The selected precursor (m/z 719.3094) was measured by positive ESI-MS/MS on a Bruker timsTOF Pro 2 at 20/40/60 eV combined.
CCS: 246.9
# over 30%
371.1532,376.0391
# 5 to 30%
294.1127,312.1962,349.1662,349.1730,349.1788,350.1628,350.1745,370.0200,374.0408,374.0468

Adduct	[2M+Na]+
Formula	C20H20N4O2
